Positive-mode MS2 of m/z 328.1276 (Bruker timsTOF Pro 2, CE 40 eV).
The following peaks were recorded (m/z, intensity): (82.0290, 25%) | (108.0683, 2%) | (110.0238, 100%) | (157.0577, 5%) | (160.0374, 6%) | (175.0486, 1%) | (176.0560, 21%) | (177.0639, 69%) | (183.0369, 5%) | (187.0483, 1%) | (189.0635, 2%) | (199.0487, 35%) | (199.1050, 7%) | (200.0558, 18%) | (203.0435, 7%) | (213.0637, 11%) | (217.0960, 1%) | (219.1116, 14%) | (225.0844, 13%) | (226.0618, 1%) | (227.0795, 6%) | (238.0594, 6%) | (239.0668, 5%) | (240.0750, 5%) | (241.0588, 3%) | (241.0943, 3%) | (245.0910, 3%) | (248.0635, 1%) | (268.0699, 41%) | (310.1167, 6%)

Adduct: [M+H]+
Formula: C15H16F3N3O2
Fragments: 268.0699 C12H9F3N3O+; 219.1116 C10H14F3N2+; 200.0558 C9H7F3N2+; 199.0487 C9H6F3N2+; 177.0639 C7H8F3N2+; 176.0560 C7H7F3N2+; 110.0238 C5H4NO2+; 82.0290 C4H4NO+
Name: 2-(1,2-oxazol-3-yl)-N-[2-(propylamino)-5-(trifluoromethyl)phenyl]acetamide
Smiles: CCCNc1ccc(C(F)(F)F)cc1NC(=O)Cc1ccon1
